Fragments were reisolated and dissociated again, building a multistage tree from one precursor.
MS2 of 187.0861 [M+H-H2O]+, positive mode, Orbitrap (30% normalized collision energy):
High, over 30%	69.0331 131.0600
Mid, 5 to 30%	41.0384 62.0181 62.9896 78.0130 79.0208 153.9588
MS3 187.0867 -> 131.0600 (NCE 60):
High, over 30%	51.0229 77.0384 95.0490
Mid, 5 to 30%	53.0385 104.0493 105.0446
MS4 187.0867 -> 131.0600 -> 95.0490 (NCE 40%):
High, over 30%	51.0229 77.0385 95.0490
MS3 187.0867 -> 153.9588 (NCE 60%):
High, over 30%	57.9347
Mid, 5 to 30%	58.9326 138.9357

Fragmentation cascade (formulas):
C11H11N2O+ -(C3H4O)-> C8H7N2+
FORMULA: C11H12N2O2
NAME: 3-(1H-indazol-1-yl)-2-methylpropanoic acid
SMILES: c12ccccc1cnn2CC(C)C(=O)O
